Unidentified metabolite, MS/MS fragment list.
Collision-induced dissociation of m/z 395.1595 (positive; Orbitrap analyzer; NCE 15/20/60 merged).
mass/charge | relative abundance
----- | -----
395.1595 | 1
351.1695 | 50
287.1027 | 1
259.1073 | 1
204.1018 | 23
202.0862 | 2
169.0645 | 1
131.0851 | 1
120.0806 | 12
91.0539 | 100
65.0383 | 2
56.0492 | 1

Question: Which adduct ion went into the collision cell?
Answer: [M+H]+
Question: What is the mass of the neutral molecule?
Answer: 394.1529
Question: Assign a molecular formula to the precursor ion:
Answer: C22H23N2O5+
Question: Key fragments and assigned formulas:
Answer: 351.1695 C21H23N2O3+, 204.1018 C12H14NO2+, 120.0806 C8H10N+, 91.0539 C7H7+
Question: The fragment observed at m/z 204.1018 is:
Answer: C12H14NO2+
Question: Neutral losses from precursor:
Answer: CO2 (carbon dioxide) to 351.1695
Question: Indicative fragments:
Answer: 91.0539 = benzyl/tropylium
Question: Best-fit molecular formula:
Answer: C22H22N2O5
Question: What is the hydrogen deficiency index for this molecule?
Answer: 13
Question: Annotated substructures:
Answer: lactone, amide, carbamate, benzene ring, piperidine
Question: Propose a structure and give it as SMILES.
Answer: c12ccccc1C1(CCN(C(=O)CNC(=O)OCc3ccccc3)CC1)OC2=O
